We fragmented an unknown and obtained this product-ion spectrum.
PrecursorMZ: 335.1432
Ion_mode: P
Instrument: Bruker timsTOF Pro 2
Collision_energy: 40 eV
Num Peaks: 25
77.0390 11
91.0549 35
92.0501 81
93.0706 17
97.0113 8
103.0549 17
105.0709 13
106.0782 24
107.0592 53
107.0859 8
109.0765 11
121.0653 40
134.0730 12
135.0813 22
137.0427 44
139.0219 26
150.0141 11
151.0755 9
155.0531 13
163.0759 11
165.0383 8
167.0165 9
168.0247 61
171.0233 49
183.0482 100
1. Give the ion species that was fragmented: [M+H]+
2. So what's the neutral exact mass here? 334.1351
3. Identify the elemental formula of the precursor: C17H23N2O3S+
4. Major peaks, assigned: 183.0482 C9H11O2S+; 168.0247 C8H8O2S+; 92.0501 C6H6N+
5. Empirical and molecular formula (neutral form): C17H22N2O3S
6. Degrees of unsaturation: 8
7. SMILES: CCOc1ccc(C(C)C)cc1S(=O)(=O)NCc1ccccn1
8. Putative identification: 2-ethoxy-5-(propan-2-yl)-N-[(pyridin-2-yl)methyl]benzene-1-sulfonamide
